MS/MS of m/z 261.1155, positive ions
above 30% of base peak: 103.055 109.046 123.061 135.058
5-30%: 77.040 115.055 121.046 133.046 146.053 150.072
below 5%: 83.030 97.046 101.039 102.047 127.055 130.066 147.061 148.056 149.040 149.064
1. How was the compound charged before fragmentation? [M+H]+
2. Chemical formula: C13H13FN4O
3. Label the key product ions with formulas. 133.046 C9H6F+; 123.061 C8H8F+; 109.046 C7H6F+
4. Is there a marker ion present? 109.046 = fluorobenzyl
5. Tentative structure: O=C(Cn1ccnn1)NC1CC1c1ccc(F)cc1
6. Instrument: Bruker timsTOF Pro 2
7. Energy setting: 40 eV
8. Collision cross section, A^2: 168.4
